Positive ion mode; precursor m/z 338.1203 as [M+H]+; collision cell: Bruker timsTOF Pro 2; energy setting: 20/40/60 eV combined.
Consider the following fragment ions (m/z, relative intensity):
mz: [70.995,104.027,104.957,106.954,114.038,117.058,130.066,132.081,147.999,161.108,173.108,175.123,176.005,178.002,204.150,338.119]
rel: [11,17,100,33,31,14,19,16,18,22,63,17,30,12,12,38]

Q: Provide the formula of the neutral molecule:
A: C15H20ClN5S
Q: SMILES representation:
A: N(C)(Cc1nnsc1Cl)CC1CCN(C)C1c1cccnc1
